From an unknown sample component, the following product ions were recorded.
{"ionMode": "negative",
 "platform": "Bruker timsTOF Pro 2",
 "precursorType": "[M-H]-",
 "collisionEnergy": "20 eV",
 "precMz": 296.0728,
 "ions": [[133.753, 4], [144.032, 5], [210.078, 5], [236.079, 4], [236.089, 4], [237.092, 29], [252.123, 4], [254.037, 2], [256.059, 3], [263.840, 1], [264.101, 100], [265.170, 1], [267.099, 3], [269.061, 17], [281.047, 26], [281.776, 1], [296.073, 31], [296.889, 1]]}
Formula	C13H11N7S
Smiles	c1(C)c(C)nc2nc(Sc3nccnc3C#N)nn2c1C
